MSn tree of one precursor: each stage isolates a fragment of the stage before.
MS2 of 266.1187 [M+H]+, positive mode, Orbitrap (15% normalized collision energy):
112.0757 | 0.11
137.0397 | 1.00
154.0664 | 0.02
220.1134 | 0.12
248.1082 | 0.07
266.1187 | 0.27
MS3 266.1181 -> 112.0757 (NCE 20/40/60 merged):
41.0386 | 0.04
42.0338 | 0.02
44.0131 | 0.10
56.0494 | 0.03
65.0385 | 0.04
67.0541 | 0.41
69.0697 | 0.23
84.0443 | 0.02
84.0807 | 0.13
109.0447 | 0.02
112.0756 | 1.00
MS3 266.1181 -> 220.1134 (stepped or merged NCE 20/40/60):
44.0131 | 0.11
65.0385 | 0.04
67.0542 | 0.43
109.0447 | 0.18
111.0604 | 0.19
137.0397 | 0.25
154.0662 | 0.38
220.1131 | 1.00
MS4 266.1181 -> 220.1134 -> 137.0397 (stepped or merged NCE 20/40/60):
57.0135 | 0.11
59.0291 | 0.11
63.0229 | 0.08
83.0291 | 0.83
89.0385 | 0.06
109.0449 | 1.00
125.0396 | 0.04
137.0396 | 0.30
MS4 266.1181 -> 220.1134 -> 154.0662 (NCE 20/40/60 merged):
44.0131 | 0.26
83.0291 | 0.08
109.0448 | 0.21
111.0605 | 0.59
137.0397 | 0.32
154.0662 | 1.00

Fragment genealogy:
C14H17FNO3+ -(C8H7FO2)-> C6H10NO+
C14H17FNO3+ -(CH2O2)-> C13H15FNO+ -(C5H9N)-> C8H6FO+
C14H17FNO3+ -(CH2O2)-> C13H15FNO+ -(C5H6)-> C8H9FNO+
1. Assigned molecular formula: C14H16FNO3
2. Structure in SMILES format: Cc1ccc(F)cc1C(=O)NC1CCC(C(=O)O)C1
